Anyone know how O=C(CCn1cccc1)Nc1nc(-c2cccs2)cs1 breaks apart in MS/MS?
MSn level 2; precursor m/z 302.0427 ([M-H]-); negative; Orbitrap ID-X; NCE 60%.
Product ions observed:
(41.014 3)  (57.975 7)  (66.034 100)(C4H4N-)
(70.983 3)  (71.991 11)  (95.024 22)
(126.001 4)(C5H4NOS-)  (162.066 55)  (179.981 21)(C7H4N2S2-)
(180.989 17)(C7H5N2S2-)  (235.000 3)(C10H7N2OS2-)
